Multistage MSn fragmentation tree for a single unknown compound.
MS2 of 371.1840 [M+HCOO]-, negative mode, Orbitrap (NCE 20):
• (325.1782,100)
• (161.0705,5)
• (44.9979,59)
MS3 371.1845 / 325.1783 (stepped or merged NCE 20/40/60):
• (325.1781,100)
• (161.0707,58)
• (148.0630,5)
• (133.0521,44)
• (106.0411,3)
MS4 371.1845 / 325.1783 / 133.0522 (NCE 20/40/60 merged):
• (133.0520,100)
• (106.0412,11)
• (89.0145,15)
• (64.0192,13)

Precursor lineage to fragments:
C18H23N6O3-, minus CH2O2 gives C17H21N6O-, minus C11H16N2O gives C6H5N4-
{"formula": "C17H22N6O", "smiles": "o1cccc1C(CNc1ccc2nnc(C)n2n1)N1CCCCC1"}
